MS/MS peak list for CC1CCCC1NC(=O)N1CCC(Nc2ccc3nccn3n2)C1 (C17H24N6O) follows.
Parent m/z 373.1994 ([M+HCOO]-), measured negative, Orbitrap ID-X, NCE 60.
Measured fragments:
intense, 30-100%: 44.998	118.041	202.110
moderate, 5-30%: 133.052	200.094
faint, 0-5%: 91.030	147.068	159.068
